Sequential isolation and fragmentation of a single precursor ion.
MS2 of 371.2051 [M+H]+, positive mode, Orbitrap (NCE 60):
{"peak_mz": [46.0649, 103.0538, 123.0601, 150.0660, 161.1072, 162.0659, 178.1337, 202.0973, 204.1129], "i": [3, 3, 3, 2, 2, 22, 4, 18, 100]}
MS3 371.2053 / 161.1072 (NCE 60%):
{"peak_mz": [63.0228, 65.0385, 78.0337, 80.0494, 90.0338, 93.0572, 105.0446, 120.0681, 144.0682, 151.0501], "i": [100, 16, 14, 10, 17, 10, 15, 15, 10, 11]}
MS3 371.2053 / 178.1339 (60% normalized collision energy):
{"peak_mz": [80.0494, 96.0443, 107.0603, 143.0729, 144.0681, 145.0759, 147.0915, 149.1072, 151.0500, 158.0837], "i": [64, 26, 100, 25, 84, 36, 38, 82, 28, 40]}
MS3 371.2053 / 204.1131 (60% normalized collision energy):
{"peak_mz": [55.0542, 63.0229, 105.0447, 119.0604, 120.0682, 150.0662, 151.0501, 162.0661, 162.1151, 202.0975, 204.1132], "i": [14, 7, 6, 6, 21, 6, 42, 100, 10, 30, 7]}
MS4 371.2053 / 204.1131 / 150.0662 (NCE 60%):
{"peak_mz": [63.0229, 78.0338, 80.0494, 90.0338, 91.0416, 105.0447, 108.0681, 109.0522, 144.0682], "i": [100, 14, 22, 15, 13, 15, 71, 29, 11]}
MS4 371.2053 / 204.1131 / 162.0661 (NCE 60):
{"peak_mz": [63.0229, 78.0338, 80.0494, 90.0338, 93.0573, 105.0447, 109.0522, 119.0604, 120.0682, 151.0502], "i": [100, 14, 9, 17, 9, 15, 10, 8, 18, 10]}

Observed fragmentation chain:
C18H26F3N4O+, minus C8H13F3N2O gives C10H13N2+
C18H26F3N4O+, minus C8H10F3NO gives C10H16N3+
C18H26F3N4O+, minus C7H12F3N gives C11H14N3O+, minus C4H6 gives C7H8N3O+
C18H26F3N4O+, minus C7H12F3N gives C11H14N3O+, minus C3H6 gives C8H8N3O+
Formula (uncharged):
C18H25F3N4O
Q: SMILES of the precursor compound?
c1(N2CCCC2)cc(CNC(=O)NC2CCC(C(F)(F)F)CC2)ccn1
